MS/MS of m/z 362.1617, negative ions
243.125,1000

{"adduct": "[M-H]-", "neutral_mass": "363.1695", "formula": "C20H21N5O2", "smiles": "O=C(Nc1ccc2[nH]ncc2c1)C1CCCN(C(=O)Nc2ccccc2)C1", "name": "N3-(1H-indazol-5-yl)-N1-phenylpiperidine-1,3-dicarboxamide", "instrument": "Bruker timsTOF Pro 2", "collision_energy": "20 eV", "ccs": "204.1"}
